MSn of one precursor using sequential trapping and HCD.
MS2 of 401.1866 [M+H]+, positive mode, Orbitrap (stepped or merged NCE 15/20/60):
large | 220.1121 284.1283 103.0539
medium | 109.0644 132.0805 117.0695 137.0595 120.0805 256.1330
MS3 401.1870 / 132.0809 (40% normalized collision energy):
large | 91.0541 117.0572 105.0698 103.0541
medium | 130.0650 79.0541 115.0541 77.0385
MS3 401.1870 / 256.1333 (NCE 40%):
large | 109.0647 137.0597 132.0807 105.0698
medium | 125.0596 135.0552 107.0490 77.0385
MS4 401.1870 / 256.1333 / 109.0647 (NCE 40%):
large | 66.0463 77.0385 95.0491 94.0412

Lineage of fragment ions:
C25H25N2O3+, minus C16H15NO3 gives C9H10N+
C25H25N2O3+, minus C9H7NO gives C16H18NO2+, minus C9H9NO gives C7H9O+
FORMULA	C25H24N2O3
SMILES	COc1ccc(OCC(=O)NCC(c2ccccc2)c2c[nH]c3ccccc23)cc1
